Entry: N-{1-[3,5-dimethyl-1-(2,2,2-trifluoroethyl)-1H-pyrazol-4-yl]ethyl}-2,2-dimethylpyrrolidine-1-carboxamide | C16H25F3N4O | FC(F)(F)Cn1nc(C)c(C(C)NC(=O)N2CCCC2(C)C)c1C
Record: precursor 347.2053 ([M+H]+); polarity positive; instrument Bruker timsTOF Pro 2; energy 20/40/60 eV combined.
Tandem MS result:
Product m/z	205.0956	347.2059	248.1014	126.0921	179.0800	169.1344	84.0818	83.0863
norm. int.	100	75	65	58	42	30	8	7
ion	C9H12F3N2+	C16H26F3N4O+	C10H13F3N3O+	C7H12NO+	C7H10F3N2+	C9H17N2O+	C5H10N+	C6H11+
